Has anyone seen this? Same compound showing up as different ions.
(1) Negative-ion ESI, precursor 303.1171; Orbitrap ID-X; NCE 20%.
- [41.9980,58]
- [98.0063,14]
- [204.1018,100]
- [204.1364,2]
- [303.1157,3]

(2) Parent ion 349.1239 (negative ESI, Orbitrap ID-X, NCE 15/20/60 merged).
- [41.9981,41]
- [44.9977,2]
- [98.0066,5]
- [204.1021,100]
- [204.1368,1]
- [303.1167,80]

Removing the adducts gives 304.1244 from 303.1171 as [M-H]-, 304.1257 from 349.1239 as [M+HCOO]-.
Question: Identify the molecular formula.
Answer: C16H20N2O2S
Question: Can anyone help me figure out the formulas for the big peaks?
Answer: from the [M-H]- precursor, 98.0063 C4H4NS-, 41.9980 CNO-
Question: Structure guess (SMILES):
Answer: CC(O)(CCc1ccccc1)CNC(=O)Nc1cccs1
